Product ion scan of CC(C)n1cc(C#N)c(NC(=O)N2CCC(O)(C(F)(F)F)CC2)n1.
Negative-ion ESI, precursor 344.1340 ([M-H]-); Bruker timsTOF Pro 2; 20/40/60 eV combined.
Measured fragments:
strong (>30%): 98.0617 106.0291 149.0837 175.0628 274.1315 344.1344
medium (5-30%): 68.9966 133.0157
Collision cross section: 182.6
